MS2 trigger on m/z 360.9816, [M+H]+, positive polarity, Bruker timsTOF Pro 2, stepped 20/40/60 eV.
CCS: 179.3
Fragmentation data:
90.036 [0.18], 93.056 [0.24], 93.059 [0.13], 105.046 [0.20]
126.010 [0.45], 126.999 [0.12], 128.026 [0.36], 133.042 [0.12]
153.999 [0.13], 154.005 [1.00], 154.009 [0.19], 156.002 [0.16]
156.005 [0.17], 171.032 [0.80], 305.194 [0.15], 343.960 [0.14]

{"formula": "C13H10Cl2N2O4S", "smiles": "NC(=O)c1cc(NS(=O)(=O)c2cccc(Cl)c2O)ccc1Cl", "name": "2-chloro-5-(3-chloro-2-hydroxybenzenesulfonamido)benzamide"}
